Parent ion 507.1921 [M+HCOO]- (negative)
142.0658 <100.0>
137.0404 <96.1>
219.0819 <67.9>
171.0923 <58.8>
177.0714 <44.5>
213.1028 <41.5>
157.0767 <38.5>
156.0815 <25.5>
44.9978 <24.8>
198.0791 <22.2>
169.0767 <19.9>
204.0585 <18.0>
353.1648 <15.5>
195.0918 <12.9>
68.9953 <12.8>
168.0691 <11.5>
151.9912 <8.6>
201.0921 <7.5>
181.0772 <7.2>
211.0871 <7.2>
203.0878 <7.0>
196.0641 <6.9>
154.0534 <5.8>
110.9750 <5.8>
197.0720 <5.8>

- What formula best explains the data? C25H26F4N2O2
- Proposed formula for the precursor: C26H27F4N2O4-
- Ontology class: Aminoquinolines and derivatives
- Give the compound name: Mapracorat
- What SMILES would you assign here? Cc1ccc2c(NCC(O)(CC(C)(C)c3cc(F)cc4c3OCC4)C(F)(F)F)cccc2n1
- Which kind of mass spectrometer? Orbitrap ID-X
- Energy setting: 60% (normalized)
